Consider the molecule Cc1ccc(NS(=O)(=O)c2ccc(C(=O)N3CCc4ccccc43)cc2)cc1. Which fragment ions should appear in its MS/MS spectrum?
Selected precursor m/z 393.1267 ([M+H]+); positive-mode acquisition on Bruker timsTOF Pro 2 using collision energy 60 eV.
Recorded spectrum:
# intense, >30%
104.026 [C7H4O+], 167.074
# moderate, 5-30%
76.031 [C6H4+], 106.066 [C7H8N+], 107.073 [C7H9N+], 180.082 [C13H10N+], 181.089, 182.096 [C13H12N+], 194.097 [C14H12N+], 195.104, 210.092 [C14H12NO+], 223.100 [C15H13NO+]
CCS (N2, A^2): 200.0
